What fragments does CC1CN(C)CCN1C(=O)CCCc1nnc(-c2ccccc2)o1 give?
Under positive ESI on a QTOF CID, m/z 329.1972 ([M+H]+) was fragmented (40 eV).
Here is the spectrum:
above 30% of base peak: 187.0872, 215.0821. 5-30%: 105.0341, 115.1236. below 5%: 104.0500, 119.0619, 130.0660, 161.0722.
